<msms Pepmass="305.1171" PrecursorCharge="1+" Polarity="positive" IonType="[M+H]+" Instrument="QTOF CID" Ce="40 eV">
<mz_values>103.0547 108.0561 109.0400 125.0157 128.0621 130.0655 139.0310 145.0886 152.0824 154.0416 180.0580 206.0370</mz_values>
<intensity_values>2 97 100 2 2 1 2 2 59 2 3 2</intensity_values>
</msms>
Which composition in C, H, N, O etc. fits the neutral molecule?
C15H17ClN4O
SMILES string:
Cc1cc(C(=O)N2CCNC(c3cccc(Cl)c3)C2)[nH]n1
